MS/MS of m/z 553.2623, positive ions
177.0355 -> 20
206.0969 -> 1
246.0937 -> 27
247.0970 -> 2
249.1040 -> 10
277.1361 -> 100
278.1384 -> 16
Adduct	[2M+H]+
Formula	C15H17FN2O2
Rdbe	8
Smiles	CNC1CCN(C(=O)c2cc3c(C)ccc(F)c3o2)C1
Name	1-(7-fluoro-4-methyl-1-benzofuran-2-carbonyl)-N-methylpyrrolidin-3-amine
Instrument	Bruker timsTOF Pro 2
Collision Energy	40 eV
Ccs	217.7
